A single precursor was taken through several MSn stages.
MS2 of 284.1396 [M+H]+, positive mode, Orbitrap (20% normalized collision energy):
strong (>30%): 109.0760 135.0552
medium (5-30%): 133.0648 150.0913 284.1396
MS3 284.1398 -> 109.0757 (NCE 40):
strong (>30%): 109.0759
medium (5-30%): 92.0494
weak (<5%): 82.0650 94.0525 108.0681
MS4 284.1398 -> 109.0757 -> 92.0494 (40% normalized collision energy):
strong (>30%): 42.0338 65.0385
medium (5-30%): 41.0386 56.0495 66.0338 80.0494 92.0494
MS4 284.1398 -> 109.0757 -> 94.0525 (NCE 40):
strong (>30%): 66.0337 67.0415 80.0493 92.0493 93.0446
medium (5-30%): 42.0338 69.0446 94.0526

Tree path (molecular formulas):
C16H18N3O2+ -(C10H9NO2)-> C6H9N2+ -(H3N)-> C6H6N+
C16H18N3O2+ -(C10H9NO2)-> C6H9N2+ -(CH3)-> C5H6N2+
FORMULA: C16H17N3O2
SMILES: Cc1cnccc1NC(=O)NC1c2ccccc2CC1O
